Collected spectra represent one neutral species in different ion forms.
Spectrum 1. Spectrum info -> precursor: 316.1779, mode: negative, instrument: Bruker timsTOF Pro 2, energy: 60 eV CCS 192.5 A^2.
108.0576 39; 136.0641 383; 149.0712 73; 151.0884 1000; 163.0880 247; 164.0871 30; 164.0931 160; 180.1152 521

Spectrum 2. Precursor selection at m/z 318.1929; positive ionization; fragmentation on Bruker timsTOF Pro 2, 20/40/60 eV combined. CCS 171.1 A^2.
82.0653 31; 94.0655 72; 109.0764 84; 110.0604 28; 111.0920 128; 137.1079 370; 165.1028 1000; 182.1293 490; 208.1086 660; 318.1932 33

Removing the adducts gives 317.1852 from 316.1779 as [M-H]-, 317.1856 from 318.1929 as [M+H]+.
{"formula": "C16H23N5O2", "fragments": "from the [M+H]+ precursor, 208.1086 C10H14N3O2+, 182.1293 C9H16N3O+, 165.1028 C9H13N2O+, 137.1079 C8H13N2+, 111.0920 C6H11N2+", "smiles": "CCc1n[nH]c(=O)c(CNC(=O)NCCn2cccc2)c1CC", "name": "1-[(5,6-diethyl-3-oxo-2,3-dihydropyridazin-4-yl)methyl]-3-[2-(1H-pyrrol-1-yl)ethyl]urea"}
